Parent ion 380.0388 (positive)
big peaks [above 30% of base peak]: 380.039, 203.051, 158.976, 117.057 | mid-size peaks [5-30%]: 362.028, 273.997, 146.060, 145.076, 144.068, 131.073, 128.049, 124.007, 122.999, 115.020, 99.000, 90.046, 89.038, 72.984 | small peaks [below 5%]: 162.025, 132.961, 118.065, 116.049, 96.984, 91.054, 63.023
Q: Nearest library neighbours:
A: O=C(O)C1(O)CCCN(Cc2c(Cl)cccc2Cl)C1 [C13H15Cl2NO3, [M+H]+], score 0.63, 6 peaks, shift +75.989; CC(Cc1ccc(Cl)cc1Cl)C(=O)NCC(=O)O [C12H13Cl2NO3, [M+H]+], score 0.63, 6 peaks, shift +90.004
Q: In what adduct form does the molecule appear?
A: [M+H]+
Q: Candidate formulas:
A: C17H15Cl2N3OS (+0.6 ppm), C10H15ClFNO11 (-0.6 ppm), C11H13N3O10S (-1.7 ppm), C14H16Cl2FN3O2S (-2.4 ppm), C21H11F2NS2 (+3.8 ppm); 82 CHNOPSFCl formulas within 5 ppm
Q: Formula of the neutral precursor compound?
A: C17H15Cl2N3OS
Q: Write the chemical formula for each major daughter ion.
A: 362.028 C17H14Cl2N3S+, 203.051 C10H9N3S+, 158.976 C7H5Cl2+, 122.999 C7H4Cl+, 89.038 C7H5+
Q: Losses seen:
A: H2O (water) to 362.028
Q: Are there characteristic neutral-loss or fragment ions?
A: 91.054 = benzyl/tropylium
Q: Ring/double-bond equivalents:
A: 11
Q: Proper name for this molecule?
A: {5-[(2,6-dichlorobenzyl)sulfanyl]-4-methyl-4H-1,2,4-triazol-3-yl}(phenyl)methanol
Q: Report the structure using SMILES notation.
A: Cn1c(SCc2c(Cl)cccc2Cl)nnc1C(O)c1ccccc1
Q: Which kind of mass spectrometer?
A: Orbitrap ID-X, MSn scans merged into one pseudo-MS2
Q: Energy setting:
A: merged NCE 20/30/40/60
